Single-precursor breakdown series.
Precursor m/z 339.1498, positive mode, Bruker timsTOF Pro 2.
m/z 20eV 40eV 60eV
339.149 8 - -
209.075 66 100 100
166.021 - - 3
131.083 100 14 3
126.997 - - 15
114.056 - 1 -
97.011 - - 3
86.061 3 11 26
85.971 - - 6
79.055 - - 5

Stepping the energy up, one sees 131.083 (C5H11N2O2+) lose its lead to 209.075 (C10H13N2OS+).
- What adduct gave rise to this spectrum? [M+H]+
- So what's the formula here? C15H22N4O3S
- Library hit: N4-(5-cyclohexyl-1,3-thiazol-2-yl)morpholine-2,4-dicarboxamide
- Structure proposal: NC(=O)C1CN(C(=O)Nc2ncc(C3CCCCC3)s2)CCO1
